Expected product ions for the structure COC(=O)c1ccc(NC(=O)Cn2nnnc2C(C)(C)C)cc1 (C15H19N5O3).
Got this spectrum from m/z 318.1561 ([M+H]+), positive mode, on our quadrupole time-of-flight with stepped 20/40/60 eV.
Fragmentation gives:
91.0551 15
104.0505 31
105.0578 24
111.0924 15
120.0815 19
132.0453 21
133.0527 31
146.0250 27
147.0562 28
152.0716 21
164.0715 100
176.0715 74
178.0505 21
206.0932 33
230.1293 17
234.0879 54
258.1245 85
286.1306 31
290.1506 57
318.1563 53
CCS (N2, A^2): 186.3
